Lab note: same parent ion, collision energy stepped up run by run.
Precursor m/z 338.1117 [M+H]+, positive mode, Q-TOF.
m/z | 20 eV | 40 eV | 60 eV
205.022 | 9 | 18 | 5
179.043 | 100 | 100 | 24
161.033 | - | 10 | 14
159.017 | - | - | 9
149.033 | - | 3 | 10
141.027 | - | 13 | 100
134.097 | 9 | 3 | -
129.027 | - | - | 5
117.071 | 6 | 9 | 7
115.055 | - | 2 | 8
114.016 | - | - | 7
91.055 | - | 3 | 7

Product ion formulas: 205.022 C7H4F3N2O2+; 179.043 C6H6F3N2O+; 161.033 C6H4F3N2+; 149.033 C5H4F3N2+. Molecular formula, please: C16H14F3N3O2. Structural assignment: c1cccc(C2CC2NC(=O)Nc2cc(C(F)(F)F)c[nH]c2=O)c1.
